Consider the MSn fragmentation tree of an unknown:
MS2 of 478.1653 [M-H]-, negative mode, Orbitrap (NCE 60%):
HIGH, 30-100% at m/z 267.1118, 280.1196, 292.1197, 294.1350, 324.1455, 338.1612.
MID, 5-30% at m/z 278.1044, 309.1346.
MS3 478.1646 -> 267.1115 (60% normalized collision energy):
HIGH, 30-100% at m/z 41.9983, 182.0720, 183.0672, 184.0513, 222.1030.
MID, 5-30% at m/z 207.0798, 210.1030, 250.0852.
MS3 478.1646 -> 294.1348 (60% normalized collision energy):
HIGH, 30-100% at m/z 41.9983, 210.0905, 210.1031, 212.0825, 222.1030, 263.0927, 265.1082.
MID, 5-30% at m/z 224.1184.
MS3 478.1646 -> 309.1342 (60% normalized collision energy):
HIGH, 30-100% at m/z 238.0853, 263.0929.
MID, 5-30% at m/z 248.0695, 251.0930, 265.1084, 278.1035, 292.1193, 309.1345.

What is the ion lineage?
C25H25ClN5O3- -(C11H12ClO2)-> C14H13N5O-
C25H25ClN5O3- -(C8H8ClNO)-> C17H17N4O2-
Which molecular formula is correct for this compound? C25H26ClN5O3
Inferred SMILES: Cc1cc(N2CCOCC2)cc2[nH]c(-c3c(NCC(O)c4cccc(Cl)c4)cc[nH]c3=O)nc12
